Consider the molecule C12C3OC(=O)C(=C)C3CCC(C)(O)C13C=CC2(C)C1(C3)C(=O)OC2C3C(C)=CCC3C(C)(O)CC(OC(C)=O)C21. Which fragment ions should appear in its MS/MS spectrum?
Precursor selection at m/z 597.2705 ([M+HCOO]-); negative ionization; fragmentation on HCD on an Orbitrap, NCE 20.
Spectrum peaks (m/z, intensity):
44.9976:100%;
227.1069:12%;
351.1430:7%;
597.2697:15%
